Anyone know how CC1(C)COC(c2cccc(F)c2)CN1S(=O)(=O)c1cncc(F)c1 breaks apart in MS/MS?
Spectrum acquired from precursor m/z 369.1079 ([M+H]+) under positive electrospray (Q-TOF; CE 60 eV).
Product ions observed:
mz,intensity
97.033,100
109.045,44
96.025,43
204.062,29
136.056,27
205.070,17
85.033,16
112.043,16
137.063,15
76.019,10
122.042,7
70.022,6
114.035,6
86.040,4
135.048,4
118.065,4
83.030,4
146.053,3
203.054,3
185.064,3
Collision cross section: 172.7
